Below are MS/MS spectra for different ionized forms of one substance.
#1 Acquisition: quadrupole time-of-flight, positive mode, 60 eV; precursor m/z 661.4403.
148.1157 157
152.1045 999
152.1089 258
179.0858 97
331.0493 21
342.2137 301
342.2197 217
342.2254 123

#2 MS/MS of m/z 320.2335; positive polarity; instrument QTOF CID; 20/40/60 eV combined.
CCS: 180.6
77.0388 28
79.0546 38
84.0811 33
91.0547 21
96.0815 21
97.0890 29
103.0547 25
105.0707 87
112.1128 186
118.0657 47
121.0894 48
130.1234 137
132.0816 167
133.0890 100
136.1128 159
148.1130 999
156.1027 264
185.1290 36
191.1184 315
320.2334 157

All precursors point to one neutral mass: 319.2255 from 661.4403 as [2M+Na]+; 319.2262 from 320.2335 as [M+H]+.
Neutral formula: C18H29N3O2. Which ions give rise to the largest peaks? from the [2M+Na]+ precursor, 152.1089 C9H14NO+; 152.1045 C7H15NNaO+. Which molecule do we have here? N-{[2-(dimethylamino)-4-methylphenyl]methyl}-2-(2-hydroxypropan-2-yl)pyrrolidine-1-carboxamide. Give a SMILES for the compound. Cc1ccc(CNC(=O)N2CCCC2C(C)(C)O)c(N(C)C)c1.
